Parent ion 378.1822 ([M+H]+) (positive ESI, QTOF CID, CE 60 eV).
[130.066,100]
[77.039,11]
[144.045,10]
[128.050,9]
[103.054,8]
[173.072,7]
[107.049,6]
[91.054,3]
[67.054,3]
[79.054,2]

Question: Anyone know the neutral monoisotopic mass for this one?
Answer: 377.1739
Question: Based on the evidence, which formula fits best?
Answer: C22H23N3O3
Question: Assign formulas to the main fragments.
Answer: 173.072 C10H9N2O+, 144.045 C9H6NO+, 130.066 C9H8N+, 128.050 C9H6N+, 107.049 C7H7O+, 103.054 C8H7+, 91.054 C7H7+, 77.039 C6H5+
Question: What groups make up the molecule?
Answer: amide; benzene ring; indole
Question: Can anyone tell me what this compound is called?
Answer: 1-({[(1s,3s)-3-(phenoxymethyl)cyclobutyl]carbamoyl}methyl)-1H-indole-3-carboxamide
Question: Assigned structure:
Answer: NC(=O)c1cn(CC(=O)NC2CC(COc3ccccc3)C2)c2ccccc12
